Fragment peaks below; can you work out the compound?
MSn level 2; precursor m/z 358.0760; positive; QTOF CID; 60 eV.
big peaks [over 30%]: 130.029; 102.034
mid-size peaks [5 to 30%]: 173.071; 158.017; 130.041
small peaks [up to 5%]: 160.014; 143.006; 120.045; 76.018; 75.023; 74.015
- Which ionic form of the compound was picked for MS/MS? [M+H]+
- Neutral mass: 357.0680
- Neutral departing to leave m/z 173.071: C8H5ClFNO
- Suggest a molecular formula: C18H13ClFN3O2
- Substructures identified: amide; lactam; nitrile; benzene ring; piperazine; aryl fluoride; aryl chloride
- Structure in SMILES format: N#Cc1cccc(C(=O)N2CCNC(=O)C2c2c(F)cccc2Cl)c1
